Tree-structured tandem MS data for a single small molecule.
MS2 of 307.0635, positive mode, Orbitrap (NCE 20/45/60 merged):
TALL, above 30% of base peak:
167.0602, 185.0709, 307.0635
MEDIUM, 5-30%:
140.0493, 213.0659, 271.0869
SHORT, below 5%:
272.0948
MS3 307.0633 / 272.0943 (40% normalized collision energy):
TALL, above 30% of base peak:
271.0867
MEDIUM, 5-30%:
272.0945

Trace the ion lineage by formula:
C18H12ClN2O+, minus Cl gives C18H12N2O+
Adduct:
[M+H]+
Which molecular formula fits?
C18H11ClN2O
SMILES:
O=C(c1ccccc1Cl)c1nccc2c1[nH]c1ccccc12
